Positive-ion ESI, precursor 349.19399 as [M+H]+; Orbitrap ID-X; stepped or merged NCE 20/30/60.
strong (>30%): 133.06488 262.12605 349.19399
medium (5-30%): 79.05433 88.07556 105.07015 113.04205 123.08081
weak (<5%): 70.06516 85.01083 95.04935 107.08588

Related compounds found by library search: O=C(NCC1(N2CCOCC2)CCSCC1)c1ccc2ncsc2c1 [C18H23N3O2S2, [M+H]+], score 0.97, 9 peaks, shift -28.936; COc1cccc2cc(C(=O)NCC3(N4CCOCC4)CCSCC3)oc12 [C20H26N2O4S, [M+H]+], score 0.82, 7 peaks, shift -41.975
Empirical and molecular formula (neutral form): C19H28N2O2S
Structural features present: amide, tertiary amine, thioether, benzene ring, morpholine
SMILES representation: Cc1ccc(C)c(C(=O)NCC2(N3CCOCC3)CCSCC2)c1
